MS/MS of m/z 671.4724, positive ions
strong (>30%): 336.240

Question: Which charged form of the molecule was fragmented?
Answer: [2M+H]+
Question: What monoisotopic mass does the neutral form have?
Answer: 335.2321
Question: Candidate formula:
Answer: C17H29N5O2
Question: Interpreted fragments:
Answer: 336.240 C17H30N5O2+
Question: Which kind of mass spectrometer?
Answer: Bruker timsTOF Pro 2
Question: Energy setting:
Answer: 20 eV
Question: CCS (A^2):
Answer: 263.1
